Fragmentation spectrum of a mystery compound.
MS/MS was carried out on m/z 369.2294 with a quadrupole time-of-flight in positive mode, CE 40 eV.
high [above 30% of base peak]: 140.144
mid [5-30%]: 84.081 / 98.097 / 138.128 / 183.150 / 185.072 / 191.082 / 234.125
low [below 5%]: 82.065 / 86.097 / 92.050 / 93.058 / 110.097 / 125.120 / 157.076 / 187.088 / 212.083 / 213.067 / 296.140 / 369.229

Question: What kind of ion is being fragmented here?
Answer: [M+H]+
Question: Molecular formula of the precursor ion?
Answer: C21H29N4O2+
Question: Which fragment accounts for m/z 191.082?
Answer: C10H11N2O2+
Question: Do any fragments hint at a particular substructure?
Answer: 84.081 = tetrahydropyridinium (piperidine type)
Question: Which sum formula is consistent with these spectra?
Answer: C21H28N4O2
Question: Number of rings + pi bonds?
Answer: 10
Question: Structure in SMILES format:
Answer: CC(C)CN1CCC(NC(=O)c2ncccc2OCc2ccncc2)CC1
Question: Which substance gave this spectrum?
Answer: N-[1-(2-methylpropyl)piperidin-4-yl]-3-[(pyridin-4-yl)methoxy]pyridine-2-carboxamide
